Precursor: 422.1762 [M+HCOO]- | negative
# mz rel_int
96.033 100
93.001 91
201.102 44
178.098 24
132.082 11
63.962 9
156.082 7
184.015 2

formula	C19H27N3O3S
fragments	201.102 C12H13N2O-, 96.033 C4H4N2O-, 93.001 C2H5O2S-
groups	sulfonamide, urea, benzene ring, piperidine, alkyne
name	3-[1-(ethanesulfonyl)piperidin-4-yl]-1-[(4-methylphenyl)methyl]-1-(prop-2-yn-1-yl)urea
smiles	C#CCN(Cc1ccc(C)cc1)C(=O)NC1CCN(S(=O)(=O)CC)CC1
instrument	Bruker timsTOF Pro 2
collision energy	60 eV
ccs	215.0
